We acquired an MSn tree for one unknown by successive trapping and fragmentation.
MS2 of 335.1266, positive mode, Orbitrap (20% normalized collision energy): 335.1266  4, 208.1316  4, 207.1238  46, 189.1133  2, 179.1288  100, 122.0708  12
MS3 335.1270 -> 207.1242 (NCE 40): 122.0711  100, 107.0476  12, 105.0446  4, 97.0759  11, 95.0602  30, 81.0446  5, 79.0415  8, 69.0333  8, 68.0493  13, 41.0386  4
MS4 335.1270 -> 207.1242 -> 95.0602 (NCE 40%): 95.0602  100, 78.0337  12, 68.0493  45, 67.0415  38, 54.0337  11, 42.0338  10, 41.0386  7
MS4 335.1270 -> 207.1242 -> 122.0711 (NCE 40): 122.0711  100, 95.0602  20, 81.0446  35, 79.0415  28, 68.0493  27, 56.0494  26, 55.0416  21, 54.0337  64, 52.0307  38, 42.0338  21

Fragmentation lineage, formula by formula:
C16H20ClN4O2+ -(C6H5ClO)-> C10H15N4O+ -(C5H8N2O)-> C5H7N2+
C16H20ClN4O2+ -(C6H5ClO)-> C10H15N4O+ -(C4H7NO)-> C6H8N3+
Question: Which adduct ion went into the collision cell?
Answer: [M+H]+
Question: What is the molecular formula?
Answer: C16H19ClN4O2
Question: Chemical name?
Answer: 2-(4-chlorophenoxy)-N'-[(1,5-dimethyl-1H-pyrazol-4-yl)methylene]-2-methylpropanohydrazide
Question: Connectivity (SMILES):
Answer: Cc1c(C=NNC(=O)C(C)(C)Oc2ccc(Cl)cc2)cnn1C
